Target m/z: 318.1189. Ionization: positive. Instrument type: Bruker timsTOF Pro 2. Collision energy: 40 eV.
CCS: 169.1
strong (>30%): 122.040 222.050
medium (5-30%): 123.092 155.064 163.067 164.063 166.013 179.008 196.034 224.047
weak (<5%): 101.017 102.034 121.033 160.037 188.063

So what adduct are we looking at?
[M+H]+
Anyone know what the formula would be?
C15H16FN5S
Proposed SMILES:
[nH]1c(SCCn2nc(C)cc2C)nnc1-c1ccccc1F
